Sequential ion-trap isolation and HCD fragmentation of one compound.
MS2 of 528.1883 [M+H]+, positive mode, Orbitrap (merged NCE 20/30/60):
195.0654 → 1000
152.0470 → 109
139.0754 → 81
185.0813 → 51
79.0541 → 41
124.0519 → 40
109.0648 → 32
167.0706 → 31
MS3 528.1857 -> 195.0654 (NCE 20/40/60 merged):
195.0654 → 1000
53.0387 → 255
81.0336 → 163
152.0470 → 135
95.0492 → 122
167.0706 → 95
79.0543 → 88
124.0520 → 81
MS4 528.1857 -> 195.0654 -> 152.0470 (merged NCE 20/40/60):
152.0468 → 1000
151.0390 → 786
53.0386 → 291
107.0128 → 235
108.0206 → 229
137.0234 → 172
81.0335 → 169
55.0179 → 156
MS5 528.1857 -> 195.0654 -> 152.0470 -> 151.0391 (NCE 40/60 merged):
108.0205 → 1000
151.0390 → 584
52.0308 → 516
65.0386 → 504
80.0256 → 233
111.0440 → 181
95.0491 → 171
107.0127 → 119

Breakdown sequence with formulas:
C27H30NO10+ -(C17H19NO6)-> C10H11O4+ -(C2H3O)-> C8H8O3+ -(H)-> C8H7O3+
Determine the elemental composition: C27H29NO10. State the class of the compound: Benzene and substituted derivatives / Benzoic acids and derivatives. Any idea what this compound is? Pirozadil. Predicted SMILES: C(=O)(OCc1cccc(COC(=O)c2cc(OC)c(OC)c(OC)c2)n1)c1cc(OC)c(OC)c(OC)c1.
